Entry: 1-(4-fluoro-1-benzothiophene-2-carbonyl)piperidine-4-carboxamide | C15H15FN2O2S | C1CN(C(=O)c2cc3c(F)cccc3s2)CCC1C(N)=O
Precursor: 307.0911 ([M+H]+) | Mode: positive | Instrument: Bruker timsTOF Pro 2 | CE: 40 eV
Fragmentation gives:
[mz:178.9969 ab:100 (C9H4FOS+); mz:151.0018 ab:18 (C8H4FS+); mz:107.0292 ab:5]
CCS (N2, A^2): 168.1
